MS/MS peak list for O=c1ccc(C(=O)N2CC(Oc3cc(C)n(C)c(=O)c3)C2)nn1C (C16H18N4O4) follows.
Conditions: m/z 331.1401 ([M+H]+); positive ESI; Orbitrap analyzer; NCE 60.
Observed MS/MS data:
ProductMz | RelativeIntensity | label
:--- | :--- | :---
43.029 | 8 | 
53.038 | 22 | 
56.049 | 8 | C3H6N+
94.005 | 5 | 
95.012 | 24 | 
98.060 | 12 | C5H8NO+
109.028 | 20 | C6H5O2+
109.039 | 16 | C5H5N2O+
124.075 | 6 | C7H10NO+
136.050 | 5 | C6H6N3O+
137.034 | 100 | C6H5N2O2+
140.070 | 30 | C7H10NO2+
152.070 | 29 | C8H10NO2+
155.045 | 69 | 
162.066 | 5 | C8H8N3O+
178.086 | 10 | C10H12NO2+
